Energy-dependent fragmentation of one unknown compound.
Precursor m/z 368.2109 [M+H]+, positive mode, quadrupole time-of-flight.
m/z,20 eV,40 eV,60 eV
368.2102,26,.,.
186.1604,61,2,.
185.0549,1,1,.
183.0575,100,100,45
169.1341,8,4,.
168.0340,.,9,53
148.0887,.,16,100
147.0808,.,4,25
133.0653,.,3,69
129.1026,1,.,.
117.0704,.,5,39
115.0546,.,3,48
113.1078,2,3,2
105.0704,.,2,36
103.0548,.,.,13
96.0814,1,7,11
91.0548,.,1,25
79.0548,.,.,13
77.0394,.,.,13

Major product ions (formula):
186.1604 C9H20N3O+; 183.0575 C10H12ClO+; 147.0808 C10H11O+; 133.0653 C9H9O+; 117.0704 C9H9+; 115.0546 C9H7+; 105.0704 C8H9+; 103.0548 C8H7+
Which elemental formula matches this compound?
C19H30ClN3O2
Identity:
2-(4-{[1-(3-chloro-4-methoxy-5-methylphenyl)ethyl]amino}piperidin-1-yl)-N,N-dimethylacetamide
Structure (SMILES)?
CN(C)C(=O)CN1CCC(NC(C)c2cc(C)c(OC)c(Cl)c2)CC1
